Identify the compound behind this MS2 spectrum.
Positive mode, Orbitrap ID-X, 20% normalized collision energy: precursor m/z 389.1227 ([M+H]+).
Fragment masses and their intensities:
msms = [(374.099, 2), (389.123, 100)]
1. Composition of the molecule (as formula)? C20H20O8
2. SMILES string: COc1ccc(-c2oc3cc(OC)c(OC)c(O)c3c(=O)c2OC)cc1OC
3. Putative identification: Artemetin
